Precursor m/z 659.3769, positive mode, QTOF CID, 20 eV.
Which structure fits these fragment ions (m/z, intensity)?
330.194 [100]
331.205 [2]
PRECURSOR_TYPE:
[2M+H]+
Write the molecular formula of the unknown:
C17H23N5O2
Precursor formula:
C34H47N10O4+
